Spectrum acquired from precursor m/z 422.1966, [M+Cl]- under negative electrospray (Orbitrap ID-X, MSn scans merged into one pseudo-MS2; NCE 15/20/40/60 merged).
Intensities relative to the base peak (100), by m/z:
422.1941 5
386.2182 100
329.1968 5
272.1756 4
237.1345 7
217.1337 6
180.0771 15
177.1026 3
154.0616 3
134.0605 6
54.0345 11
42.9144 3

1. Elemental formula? C20H29N5O3
2. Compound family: Piperazines
3. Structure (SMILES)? COc1ccccc1N1CCN(CCCNc2cc(=O)n(C)c(=O)n2C)CC1
4. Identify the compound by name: urapidil
